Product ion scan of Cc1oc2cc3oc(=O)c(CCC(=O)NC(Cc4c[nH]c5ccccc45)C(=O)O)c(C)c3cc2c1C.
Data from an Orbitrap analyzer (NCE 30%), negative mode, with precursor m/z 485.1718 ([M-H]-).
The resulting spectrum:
74.024 12
110.024 2
112.040 2
116.050 7
124.039 21
159.092 3
161.060 5
168.029 9
203.081 100
253.096 17
255.101 6
281.080 9
297.086 4
312.122 8
356.112 7
485.169 3
